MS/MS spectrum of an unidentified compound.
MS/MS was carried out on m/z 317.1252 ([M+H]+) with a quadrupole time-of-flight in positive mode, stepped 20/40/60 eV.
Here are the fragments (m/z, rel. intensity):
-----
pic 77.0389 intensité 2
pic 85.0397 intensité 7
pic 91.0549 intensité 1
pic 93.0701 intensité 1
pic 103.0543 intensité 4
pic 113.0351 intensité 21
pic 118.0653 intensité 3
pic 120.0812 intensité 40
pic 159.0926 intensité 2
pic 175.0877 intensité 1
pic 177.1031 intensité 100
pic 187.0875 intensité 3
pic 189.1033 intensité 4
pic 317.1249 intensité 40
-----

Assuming [M+H]+, what neutral mass results? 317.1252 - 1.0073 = 316.1179 Da.
Only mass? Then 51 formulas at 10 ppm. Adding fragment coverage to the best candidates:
C15H16N4O4 +2.4 ppm, 100%
C10H17ClN8O2 +5.1 ppm, 100%
C9H17N8O3P +5.7 ppm, 100%
Tie-break: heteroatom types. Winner C15H16N4O4 (+2.4 ppm, RDBE 10); runner-up C10H17ClN8O2 needs more element kinds.
Which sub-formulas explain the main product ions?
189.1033 C11H13N2O+, loss of C4H4N2O3
187.0875 C11H11N2O+, loss of C4H6N2O3
177.1031 C10H13N2O+, loss of C5H4N2O3
120.0812 C8H10N+, loss of C7H7N3O4
113.0351 C4H5N2O2+, loss of C11H12N2O2
103.0543 C8H7+, loss of C7H10N4O4
85.0397 C3H5N2O+, loss of C12H12N2O3
Pretty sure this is 2-(2,4-dioxoimidazolidin-1-yl)-N-(2-methyl-1-oxo-1,2,3,4-tetrahydroisoquinolin-7-yl)acetamide, C15H16N4O4, SMILES CN1CCc2ccc(NC(=O)CN3CC(=O)NC3=O)cc2C1=O.
